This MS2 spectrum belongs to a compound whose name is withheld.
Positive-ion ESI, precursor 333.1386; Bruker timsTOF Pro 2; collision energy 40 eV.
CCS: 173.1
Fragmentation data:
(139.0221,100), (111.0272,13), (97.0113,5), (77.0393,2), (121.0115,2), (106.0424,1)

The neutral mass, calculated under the [M+H]+ assumption, is 333.1386 - 1.0073 = 332.1313 Da.
Taking C16H20N4O2S from the 65 candidates at 10 ppm (+1.9 ppm error, RDBE 9).
Explaining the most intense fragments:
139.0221 C7H7OS+, loss of C9H14N4O
111.0272 C6H7S+, loss of C10H14N4O2
97.0113 C5H5S+, loss of C11H16N4O2
Substructures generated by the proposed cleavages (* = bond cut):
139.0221 *C(=O)c1sccc1CC
111.0272 *c1sccc1CC
97.0113 *Cc1ccsc1*
ID: CCc1ccsc1C(=O)N1CCN(c2nccc(OC)n2)CC1  FORMULA: C16H20N4O2S
